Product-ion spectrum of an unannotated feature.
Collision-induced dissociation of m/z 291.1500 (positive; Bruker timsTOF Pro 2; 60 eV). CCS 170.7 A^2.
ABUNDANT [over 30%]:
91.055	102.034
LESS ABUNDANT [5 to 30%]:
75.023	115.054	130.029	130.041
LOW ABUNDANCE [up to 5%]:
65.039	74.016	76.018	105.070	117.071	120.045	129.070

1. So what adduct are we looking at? [M+H]+
2. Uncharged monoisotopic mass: 290.1419
3. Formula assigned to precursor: C19H19N2O+
4. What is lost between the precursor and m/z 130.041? C10H13N2
5. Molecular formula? C19H18N2O
6. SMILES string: N#Cc1ccc(C(=O)N2CCCC2Cc2ccccc2)cc1
